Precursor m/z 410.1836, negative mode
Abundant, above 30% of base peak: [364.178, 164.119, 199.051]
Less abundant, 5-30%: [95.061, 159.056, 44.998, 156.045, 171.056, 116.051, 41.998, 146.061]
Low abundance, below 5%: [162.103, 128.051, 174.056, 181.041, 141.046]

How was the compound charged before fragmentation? [M+HCOO]-. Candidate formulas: C12H25ClFN9O (-0.2 ppm), C11H25FN9O2P (+0.3 ppm), C20H23N5O2 (+0.6 ppm), C17H24FN5O3 (-2.5 ppm), C9H26ClF2N9O2 (-3.3 ppm); 22 CHNOPSFCl formulas within 5 ppm. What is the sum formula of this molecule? C20H23N5O2. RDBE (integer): 12. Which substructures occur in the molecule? amide; benzene ring; indole; piperidine; pyrazole. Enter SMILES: C1CC(c2cc(C)[nH]n2)CN(C(=O)Cn2cc(C(N)=O)c3ccccc32)C1. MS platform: Orbitrap ID-X, MSn scans merged into one pseudo-MS2. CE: stepped or merged NCE 15/20/40/60.
